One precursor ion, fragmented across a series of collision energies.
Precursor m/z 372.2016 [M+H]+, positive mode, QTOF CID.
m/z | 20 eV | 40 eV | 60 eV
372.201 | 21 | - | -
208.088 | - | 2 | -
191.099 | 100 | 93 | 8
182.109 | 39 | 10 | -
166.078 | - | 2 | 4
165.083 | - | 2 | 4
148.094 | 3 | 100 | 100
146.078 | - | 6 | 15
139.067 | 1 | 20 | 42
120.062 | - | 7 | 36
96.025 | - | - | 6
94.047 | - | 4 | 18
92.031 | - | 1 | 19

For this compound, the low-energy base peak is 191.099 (C8H13F2N2O+) and the high-energy base peak is 148.094 (C7H12F2N+).
Question: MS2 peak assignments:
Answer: 191.099 C8H13F2N2O+, 182.109 C9H13FN3+, 148.094 C7H12F2N+, 146.078 C7H10F2N+, 139.067 C7H8FN2+, 120.062 C5H8F2N+, 94.047 C3H6F2N+, 92.031 C3H4F2N+
Question: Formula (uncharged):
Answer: C17H24F3N5O
Question: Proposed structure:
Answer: O=C(NCC1CCCN1CC(F)F)N1CCN(c2ncccc2F)CC1
